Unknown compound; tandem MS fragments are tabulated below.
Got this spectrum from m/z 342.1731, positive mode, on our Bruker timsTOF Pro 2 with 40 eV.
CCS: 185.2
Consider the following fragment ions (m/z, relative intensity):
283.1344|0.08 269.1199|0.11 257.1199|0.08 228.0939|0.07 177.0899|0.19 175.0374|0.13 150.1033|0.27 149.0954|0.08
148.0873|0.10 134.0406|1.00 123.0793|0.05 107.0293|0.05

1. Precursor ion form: [M+H]+
2. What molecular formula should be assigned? C18H20FN5O
3. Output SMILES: CN1C(=O)CCC(NCc2ccc(C#N)cc2F)C1c1ccnn1C
